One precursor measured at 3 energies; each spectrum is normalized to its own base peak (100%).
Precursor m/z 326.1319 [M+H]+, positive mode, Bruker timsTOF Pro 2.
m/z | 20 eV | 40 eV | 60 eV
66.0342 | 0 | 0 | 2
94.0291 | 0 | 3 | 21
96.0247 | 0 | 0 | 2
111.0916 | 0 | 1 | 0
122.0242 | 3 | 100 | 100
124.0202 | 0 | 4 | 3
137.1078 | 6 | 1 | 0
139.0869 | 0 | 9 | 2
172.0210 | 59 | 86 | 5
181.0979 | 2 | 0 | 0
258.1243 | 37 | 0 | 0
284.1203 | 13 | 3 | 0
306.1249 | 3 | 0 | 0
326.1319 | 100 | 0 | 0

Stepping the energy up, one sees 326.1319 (C15H18F2N3O3+) lose its lead to 122.0242 (C6H4NO2+).
Q: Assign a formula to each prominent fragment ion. 284.1203 C13H16F2N3O2+; 172.0210 C7H4F2NO2+; 122.0242 C6H4NO2+; 94.0291 C5H4NO+. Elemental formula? C15H17F2N3O3. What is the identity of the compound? 1-[(3aR,6aS)-5-[6-(difluoromethoxy)pyridine-3-carbonyl]-octahydropyrrolo[3,4-c]pyrrol-2-yl]ethan-1-one. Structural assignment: C(F)(F)Oc1ccc(C(=O)N2CC3CN(C(C)=O)CC3C2)cn1.
